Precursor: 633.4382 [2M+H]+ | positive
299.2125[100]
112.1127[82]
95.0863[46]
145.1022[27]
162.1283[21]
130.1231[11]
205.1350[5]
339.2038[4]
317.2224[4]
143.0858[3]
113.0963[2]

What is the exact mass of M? 316.2151. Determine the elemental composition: C19H28N2O2. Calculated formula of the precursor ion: C38H57N4O4+. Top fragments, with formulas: 299.2125 C19H27N2O+; 112.1127 C7H14N+; 95.0863 C7H11+. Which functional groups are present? alcohol, urea, benzene ring. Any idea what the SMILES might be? CC1(CNC(=O)NCC2CCCC(O)C2)Cc2ccccc2C1. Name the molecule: 1-[(3-hydroxycyclohexyl)methyl]-3-[(2-methyl-2,3-dihydro-1H-inden-2-yl)methyl]urea. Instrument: Bruker timsTOF Pro 2. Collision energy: 60 eV. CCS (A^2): 255.3.
